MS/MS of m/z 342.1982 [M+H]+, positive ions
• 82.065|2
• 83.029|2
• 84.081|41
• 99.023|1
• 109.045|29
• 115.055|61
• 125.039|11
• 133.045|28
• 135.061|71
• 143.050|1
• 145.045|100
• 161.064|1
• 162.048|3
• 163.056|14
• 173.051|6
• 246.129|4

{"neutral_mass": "341.1903", "candidate_formulas": "C20H24FN3O (+1.7 ppm), C18H29FNO2P (-3.1 ppm), C19H29ClFNO (-3.7 ppm), C13H29FN3O4P (+8.7 ppm); 30 CHNOPSFCl formulas within 10 ppm", "formula": "C20H24FN3O", "smiles": "Cc1cc(C)n(CC2CCCN2C(=O)C2CC2c2ccc(F)cc2)n1", "name": "1-({1-[2-(4-fluorophenyl)cyclopropanecarbonyl]pyrrolidin-2-yl}methyl)-3,5-dimethyl-1H-pyrazole", "instrument": "Bruker timsTOF Pro 2", "collision_energy": "60 eV", "ccs": "188.1"}
